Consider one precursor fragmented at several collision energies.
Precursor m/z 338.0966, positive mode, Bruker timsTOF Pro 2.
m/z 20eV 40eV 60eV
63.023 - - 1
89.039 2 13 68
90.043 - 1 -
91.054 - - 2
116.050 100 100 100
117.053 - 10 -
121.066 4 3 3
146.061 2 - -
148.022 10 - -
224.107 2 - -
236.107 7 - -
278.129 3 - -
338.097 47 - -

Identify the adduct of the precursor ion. [M+H]+
Exercise: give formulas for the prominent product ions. 116.050 C8H6N+; 89.039 C7H5+
Proposed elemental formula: C18H15N3O2S
Suggested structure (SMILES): COc1cccc(Cc2nnc(SCc3ccc(C#N)cc3)o2)c1
Which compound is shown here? 4-[({5-[(3-methoxyphenyl)methyl]-1,3,4-oxadiazol-2-yl}sulfanyl)methyl]benzonitrile
